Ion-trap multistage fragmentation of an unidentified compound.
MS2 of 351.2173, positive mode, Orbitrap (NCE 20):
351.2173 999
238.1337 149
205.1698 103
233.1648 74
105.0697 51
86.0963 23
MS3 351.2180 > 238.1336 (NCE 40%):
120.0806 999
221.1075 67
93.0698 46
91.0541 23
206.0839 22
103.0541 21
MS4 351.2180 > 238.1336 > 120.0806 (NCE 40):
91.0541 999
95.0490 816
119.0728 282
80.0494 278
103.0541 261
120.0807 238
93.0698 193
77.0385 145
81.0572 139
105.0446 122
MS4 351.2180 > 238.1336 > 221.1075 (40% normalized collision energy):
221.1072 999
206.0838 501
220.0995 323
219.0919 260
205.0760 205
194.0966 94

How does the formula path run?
C21H27N4O+ -(C6H11NO)-> C15H16N3+ -(C7H6N2)-> C8H10N+
C21H27N4O+ -(C6H11NO)-> C15H16N3+ -(H3N)-> C15H13N2+
Adduct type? [M+H]+. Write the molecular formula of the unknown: C21H26N4O. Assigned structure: CC(C)(C)C(N)C(=O)NCc1cccc(Cn2cnc3ccccc32)c1.
